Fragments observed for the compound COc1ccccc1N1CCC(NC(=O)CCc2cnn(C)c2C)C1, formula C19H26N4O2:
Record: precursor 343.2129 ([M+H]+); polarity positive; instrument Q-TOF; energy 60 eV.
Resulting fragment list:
104.049,0.049 [C7H6N+]
105.057,0.092 [C7H7N+]
109.076,1.000 [C6H9N2+]
120.044,0.151 [C7H6NO+]
121.052,0.096
133.052,0.395
136.075,0.030 [C8H10NO+]
144.081,0.021 [C10H10N+]
146.061,0.081 [C9H8NO+]
148.076,0.021 [C9H10NO+]
160.076,0.182 [C10H10NO+]
176.107,0.085 [C11H14NO+]
CCS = 181.3
